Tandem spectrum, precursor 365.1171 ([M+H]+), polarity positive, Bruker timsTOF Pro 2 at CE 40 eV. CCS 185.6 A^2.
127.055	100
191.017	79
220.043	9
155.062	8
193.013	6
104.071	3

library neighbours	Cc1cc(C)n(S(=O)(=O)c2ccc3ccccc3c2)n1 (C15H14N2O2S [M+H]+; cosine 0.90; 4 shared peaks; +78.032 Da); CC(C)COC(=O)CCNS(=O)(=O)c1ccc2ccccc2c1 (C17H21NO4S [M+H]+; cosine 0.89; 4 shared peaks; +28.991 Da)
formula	C17H20N2O5S
smiles	CC(C)(NC(=O)CCNS(=O)(=O)c1ccc2ccccc2c1)C(=O)O
name	2-methyl-2-[3-(naphthalene-2-sulfonamido)propanamido]propanoic acid
